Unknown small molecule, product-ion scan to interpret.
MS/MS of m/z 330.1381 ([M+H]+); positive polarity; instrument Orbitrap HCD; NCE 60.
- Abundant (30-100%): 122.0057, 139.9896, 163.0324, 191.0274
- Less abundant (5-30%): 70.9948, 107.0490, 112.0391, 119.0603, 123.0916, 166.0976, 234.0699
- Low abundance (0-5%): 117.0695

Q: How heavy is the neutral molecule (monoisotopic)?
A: 329.1310
Q: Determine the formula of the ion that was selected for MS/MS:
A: C16H20N5OS+
Q: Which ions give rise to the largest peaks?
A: 234.0699 C11H12N3OS+, 191.0274 C9H7N2OS+, 163.0324 C8H7N2S+, 123.0916 C7H11N2+, 119.0603 C7H7N2+
Q: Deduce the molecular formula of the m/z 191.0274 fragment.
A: C9H7N2OS+
Q: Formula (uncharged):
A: C16H19N5OS
Q: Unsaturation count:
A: 10
Q: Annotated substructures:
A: amide, pyrazole, thiazole
Q: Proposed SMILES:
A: Cc1cc(C)n(CCNC(=O)c2nc(-n3cccc3)sc2C)n1
